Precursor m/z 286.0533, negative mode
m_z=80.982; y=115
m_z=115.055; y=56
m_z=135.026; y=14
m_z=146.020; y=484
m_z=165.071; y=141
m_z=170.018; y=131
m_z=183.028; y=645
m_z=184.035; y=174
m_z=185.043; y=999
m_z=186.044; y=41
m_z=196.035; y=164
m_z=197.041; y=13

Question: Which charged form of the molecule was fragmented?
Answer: [M-H]-
Question: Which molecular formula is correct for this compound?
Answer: C15H13NO3S
Question: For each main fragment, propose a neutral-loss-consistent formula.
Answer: 196.035 C13H8S-, 185.043 C12H9S-, 183.028 C12H7S-
Question: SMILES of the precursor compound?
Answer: O=C(O)CNC(=O)c1cc2c(s1)-c1ccccc1CC2
Question: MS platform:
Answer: Bruker timsTOF Pro 2
Question: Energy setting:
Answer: 60 eV
Question: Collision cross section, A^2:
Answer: 175.7
